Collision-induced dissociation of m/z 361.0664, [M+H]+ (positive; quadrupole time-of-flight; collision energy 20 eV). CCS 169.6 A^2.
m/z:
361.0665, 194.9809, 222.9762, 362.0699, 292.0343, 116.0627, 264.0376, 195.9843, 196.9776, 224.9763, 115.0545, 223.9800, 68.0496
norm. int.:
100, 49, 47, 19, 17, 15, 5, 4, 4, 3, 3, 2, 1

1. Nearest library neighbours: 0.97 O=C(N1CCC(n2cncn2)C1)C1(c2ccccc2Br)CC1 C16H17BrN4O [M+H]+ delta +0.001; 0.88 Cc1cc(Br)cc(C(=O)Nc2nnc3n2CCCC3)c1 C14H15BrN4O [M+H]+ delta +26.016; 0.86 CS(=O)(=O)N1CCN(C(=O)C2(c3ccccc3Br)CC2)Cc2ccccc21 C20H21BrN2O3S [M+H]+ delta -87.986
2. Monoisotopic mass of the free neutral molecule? 360.0586
3. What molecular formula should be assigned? C16H17BrN4O
4. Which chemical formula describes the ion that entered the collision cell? C16H18BrN4O+
5. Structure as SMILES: O=C(N1CCC(n2cncn2)C1)C1(c2ccc(Br)cc2)CC1
